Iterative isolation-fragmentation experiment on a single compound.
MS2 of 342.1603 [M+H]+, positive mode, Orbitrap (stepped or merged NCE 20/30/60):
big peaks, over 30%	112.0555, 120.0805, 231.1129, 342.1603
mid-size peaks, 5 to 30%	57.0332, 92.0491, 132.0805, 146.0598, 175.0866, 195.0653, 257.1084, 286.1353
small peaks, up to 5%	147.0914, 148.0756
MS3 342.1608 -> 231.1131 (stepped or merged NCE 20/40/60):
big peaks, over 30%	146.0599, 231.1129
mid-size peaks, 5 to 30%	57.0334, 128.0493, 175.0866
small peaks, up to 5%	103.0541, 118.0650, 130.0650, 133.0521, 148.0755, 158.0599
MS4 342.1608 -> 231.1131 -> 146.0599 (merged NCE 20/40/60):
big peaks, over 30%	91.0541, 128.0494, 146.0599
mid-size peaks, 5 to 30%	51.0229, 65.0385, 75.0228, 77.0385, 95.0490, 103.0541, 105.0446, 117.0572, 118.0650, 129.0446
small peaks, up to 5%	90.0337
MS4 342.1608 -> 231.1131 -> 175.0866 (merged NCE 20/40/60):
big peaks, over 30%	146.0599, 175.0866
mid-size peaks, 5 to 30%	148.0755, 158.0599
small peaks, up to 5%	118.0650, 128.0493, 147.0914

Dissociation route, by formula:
C19H21FN3O2+ -(C6H6FN)-> C13H15N2O2+ -(C4H7NO)-> C9H8NO+
C19H21FN3O2+ -(C6H6FN)-> C13H15N2O2+ -(C3H4O)-> C10H11N2O+
{"formula": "C19H20FN3O2", "smiles": "CCC(=O)N1CCc2ccc(NC(=O)Nc3ccccc3F)cc2C1"}
